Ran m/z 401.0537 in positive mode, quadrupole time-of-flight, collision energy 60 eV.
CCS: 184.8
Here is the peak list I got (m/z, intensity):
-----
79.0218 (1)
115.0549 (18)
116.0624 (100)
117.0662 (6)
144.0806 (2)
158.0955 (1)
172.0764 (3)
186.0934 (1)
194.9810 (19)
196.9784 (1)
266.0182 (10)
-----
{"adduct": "[M+H]+", "neutral_mass": "400.0456", "precursor_ion": "C16H22BrN2O3S+", "fragments": "194.9810 C9H8Br+; 116.0624 C9H8+; 115.0549 C9H7+", "formula": "C16H21BrN2O3S", "rdbe": "7", "groups": "amide; tertiary amine; benzene ring; aryl bromide", "smiles": "O=C(NCCN1CCS(=O)(=O)CC1)C1(c2ccccc2Br)CC1"}
